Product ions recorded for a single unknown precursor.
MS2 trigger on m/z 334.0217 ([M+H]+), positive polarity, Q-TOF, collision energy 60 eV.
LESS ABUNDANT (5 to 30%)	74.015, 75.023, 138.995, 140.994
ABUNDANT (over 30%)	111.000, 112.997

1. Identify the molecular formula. C15H9ClFN3OS
2. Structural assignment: O=C(Nc1nc(-c2ccc(F)cc2)ns1)c1cccc(Cl)c1
